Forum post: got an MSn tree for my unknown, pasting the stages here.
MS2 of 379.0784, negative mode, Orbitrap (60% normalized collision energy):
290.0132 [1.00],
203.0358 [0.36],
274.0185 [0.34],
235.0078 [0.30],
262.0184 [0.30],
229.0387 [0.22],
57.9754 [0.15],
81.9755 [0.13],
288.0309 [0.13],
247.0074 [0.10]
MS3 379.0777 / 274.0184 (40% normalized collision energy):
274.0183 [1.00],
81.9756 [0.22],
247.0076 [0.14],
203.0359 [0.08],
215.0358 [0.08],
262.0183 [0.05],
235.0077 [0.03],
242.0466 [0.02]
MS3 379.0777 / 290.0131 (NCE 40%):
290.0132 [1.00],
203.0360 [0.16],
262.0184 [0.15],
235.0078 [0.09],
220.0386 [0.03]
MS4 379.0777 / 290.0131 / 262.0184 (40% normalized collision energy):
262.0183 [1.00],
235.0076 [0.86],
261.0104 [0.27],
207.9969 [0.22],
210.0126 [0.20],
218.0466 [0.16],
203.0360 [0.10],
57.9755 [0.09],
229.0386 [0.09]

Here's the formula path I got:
C18H12FN6OS-, minus C4H8FNO gives C14H4N5S-
The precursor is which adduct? [M-H]-
Anyone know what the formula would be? C18H13FN6OS
Structure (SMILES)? N#Cc1ccc(-c2c(-c3ncn[nH]3)sc(N3CCOCC3)c2C#N)c(F)c1
